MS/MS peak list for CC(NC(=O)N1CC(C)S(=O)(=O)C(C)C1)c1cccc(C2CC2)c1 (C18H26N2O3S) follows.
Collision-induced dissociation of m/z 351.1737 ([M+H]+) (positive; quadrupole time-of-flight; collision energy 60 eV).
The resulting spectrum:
145.102:12[C11H13+] 130.078:14[C10H10+] 129.070:11[C10H9+] 128.062:7[C10H8+] 117.070:100[C9H9+] 115.055:46[C9H7+] 105.070:13[C8H9+] 91.055:58[C7H7+] 84.081:9 70.066:15[C4H8N+]
CCS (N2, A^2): 188.8
